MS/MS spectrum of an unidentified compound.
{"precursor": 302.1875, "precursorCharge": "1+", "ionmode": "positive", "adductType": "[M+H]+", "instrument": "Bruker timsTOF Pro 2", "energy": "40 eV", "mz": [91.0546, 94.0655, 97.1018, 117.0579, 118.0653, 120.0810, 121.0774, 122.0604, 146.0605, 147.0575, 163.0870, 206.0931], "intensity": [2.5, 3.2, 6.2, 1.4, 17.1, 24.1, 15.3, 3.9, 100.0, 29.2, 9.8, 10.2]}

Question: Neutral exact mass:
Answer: 301.1790
Question: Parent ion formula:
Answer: C17H24N3O2+
Question: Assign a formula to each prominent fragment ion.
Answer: 147.0575 C8H7N2O+, 146.0605 C9H8NO+, 121.0774 C7H9N2+, 120.0810 C8H10N+, 118.0653 C8H8N+
Question: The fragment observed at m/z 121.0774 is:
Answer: C7H9N2+
Question: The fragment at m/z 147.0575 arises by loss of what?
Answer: C9H17NO
Question: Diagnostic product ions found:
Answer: 91.0546 = benzyl/tropylium
Question: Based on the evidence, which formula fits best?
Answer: C17H23N3O2
Question: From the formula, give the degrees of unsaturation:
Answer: 8
Question: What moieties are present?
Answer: imide; aniline nitrogen; urea; benzene ring
Question: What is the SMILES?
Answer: CC1CCCC(Nc2ccc(C3CC(=O)NC(=O)N3)cc2)C1
